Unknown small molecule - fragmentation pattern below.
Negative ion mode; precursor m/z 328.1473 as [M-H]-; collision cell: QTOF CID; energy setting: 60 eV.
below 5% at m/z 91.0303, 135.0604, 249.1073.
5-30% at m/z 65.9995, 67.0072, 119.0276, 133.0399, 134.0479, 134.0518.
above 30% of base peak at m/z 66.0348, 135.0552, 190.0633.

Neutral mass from [M-H]-: 328.1473 + 1.0073 = 329.1546 Da.
Only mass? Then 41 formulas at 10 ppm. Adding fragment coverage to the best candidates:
C15H21F2N3O3 -1.6 ppm, 100%
C18H20FN3O2 +1.9 ppm, 100%
C8H18F3N9O2 +3.1 ppm, 99%
C13H23N5O3S +7.3 ppm, 100%
C15H24FN3O2S -8.4 ppm, 100%
Candidates C18H20FN3O2 and C15H21F2N3O3 share identical fragment coverage; final call C18H20FN3O2 (+1.9 ppm, RDBE 10).
Major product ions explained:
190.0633 C9H8N3O2-, loss of C9H11F
135.0604 C9H8F-, loss of C9H11N3O2
135.0552 C7H7N2O-, loss of C11H12FNO
134.0518 C9H7F-, loss of C9H12N3O2
134.0479 C7H6N2O-, loss of C11H13FNO
133.0399 C7H5N2O-, loss of C11H14FNO
Output: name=2-cyclopropyl-N-[2-(2-fluorophenyl)-2-methylpropyl]-6-oxo-1,6-dihydropyrimidine-4-carboxamide; formula=C18H20FN3O2; smiles=CC(C)(CNC(=O)c1cc(=O)[nH]c(C2CC2)n1)c1ccccc1F
